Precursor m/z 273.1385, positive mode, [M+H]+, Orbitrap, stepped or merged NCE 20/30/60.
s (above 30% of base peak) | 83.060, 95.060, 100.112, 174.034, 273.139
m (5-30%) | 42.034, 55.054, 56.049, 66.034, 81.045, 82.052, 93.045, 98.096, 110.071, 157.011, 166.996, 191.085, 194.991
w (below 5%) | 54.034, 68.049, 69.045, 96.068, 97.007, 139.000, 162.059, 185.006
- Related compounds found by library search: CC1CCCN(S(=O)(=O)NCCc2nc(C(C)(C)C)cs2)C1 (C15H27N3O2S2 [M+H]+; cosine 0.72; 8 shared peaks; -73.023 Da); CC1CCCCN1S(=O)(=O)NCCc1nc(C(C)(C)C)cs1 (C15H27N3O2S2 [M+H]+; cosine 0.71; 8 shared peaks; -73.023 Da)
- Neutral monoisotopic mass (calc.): 272.1307
- Candidate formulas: C11H17F5N2 (+0.1 ppm), C11H20N4O2S (+1.9 ppm), C8H21FN4O3S (-2.3 ppm), C6H15F3N8O (-3.2 ppm); 9 CHNOPSFCl formulas within 5 ppm
- Elemental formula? C11H20N4O2S
- 2D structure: Cc1[nH]ncc1CNS(=O)(=O)N1CCCCC1C
